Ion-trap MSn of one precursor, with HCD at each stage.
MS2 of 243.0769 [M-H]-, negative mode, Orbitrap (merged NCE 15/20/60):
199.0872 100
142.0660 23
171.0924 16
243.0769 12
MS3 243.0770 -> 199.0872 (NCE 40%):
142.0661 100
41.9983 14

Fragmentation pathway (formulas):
C13H11N2O3- -(CO2)-> C12H11N2O-
- So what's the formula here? C13H12N2O3
- Annotated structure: Cc1cc(C(=O)NCC(=O)O)nc2ccccc12
